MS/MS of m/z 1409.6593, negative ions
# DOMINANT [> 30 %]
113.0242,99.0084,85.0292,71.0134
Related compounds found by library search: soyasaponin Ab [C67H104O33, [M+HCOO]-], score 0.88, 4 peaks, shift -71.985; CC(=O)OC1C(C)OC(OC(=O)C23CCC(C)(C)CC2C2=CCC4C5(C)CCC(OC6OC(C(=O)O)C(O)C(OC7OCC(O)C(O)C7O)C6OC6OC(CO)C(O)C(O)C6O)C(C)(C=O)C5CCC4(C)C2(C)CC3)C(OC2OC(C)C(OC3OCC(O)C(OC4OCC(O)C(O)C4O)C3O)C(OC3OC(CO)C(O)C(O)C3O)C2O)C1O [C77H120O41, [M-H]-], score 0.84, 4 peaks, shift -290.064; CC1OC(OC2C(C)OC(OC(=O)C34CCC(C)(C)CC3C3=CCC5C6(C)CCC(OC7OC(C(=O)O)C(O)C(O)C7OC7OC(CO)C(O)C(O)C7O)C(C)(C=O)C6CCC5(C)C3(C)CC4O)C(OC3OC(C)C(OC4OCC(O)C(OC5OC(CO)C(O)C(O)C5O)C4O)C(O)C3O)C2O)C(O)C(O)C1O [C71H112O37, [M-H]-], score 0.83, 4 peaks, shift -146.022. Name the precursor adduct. [M-H]-. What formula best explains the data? C66H106O32. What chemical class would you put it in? Terpene glycosides. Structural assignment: CC1OC(OC2C(C)OC(OC3C(OC(=O)C45CCC(C)(C)CC4C4=CCC6C7(C)CCC(OC8OC(C(=O)O)C(O)C(O)C8OC8OC(CO)C(O)C(OC9OC(C)C(O)C(O)C9O)C8O)C(C)(CO)C7CCC6(C)C4(C)CC5)OC(CO)C(O)C3O)C(O)C2O)C(O)C(O)C1O. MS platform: Orbitrap ID-X. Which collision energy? 45% (normalized).
